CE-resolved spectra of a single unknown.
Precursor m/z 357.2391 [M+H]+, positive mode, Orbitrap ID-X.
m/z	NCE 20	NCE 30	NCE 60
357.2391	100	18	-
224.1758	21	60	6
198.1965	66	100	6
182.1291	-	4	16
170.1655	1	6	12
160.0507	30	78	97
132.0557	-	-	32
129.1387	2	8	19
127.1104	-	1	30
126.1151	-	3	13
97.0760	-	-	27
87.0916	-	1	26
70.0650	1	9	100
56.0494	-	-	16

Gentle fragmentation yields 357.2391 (C19H29N6O+) as the main ion, while stronger fragmentation makes 70.0650 (C4H8N+) the main ion.
1. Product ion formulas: 224.1758 C12H22N3O+; 198.1965 C11H24N3+; 182.1291 C9H16N3O+; 170.1655 C9H20N3+; 160.0507 C8H6N3O+; 132.0557 C7H6N3+; 129.1387 C7H17N2+; 127.1104 C6H13N3+
2. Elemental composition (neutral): C19H28N6O
3. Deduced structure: CC(C)N1CCN(C2CCN(C(=O)Nc3cnn4ccccc34)C2)CC1
